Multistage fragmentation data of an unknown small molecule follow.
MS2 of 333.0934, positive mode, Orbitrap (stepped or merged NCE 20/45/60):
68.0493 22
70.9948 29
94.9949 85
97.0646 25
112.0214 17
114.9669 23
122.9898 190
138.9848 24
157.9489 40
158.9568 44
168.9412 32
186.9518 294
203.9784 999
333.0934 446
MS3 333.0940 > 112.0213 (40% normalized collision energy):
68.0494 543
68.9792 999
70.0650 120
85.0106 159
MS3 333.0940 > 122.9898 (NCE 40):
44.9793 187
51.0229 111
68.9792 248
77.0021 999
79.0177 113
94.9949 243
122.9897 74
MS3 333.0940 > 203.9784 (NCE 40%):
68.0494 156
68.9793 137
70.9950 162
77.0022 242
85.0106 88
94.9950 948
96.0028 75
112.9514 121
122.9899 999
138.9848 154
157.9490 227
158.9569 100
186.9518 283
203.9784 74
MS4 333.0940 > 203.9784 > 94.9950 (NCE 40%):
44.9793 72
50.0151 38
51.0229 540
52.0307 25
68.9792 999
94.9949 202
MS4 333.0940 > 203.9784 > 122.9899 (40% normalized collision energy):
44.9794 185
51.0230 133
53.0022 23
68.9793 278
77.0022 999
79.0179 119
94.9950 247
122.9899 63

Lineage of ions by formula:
C13H21N2O4S2+ -(C7H18N2O3S)-> C6H3OS+
C13H21N2O4S2+ -(C7H15NO)-> C6H6NO3S2+ -(CH3NO3S)-> C5H3S+
C13H21N2O4S2+ -(C7H15NO)-> C6H6NO3S2+ -(H3NO2S)-> C6H3OS+
Q: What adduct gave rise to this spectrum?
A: [M+H]+
Q: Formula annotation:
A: C13H20N2O4S2
Q: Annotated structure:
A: Cc1cc(S(N)(=O)=O)sc1C(=O)N(C)CC1CCCOC1
Q: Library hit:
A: N,3-dimethyl-N-[(oxan-3-yl)methyl]-5-sulfamoylthiophene-2-carboxamide
